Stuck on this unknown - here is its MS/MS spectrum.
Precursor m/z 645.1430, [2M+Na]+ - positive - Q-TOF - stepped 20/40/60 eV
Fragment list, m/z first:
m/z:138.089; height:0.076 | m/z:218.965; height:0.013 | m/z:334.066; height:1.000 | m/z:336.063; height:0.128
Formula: C13H17N3O2S2
Smiles: c1(C)cc2sc(NC(=O)N3CCC(C(C)O)C3)nc2s1
Name: 3-(1-hydroxyethyl)-N-{5-methylthieno[2,3-d][1,3]thiazol-2-yl}pyrrolidine-1-carboxamide
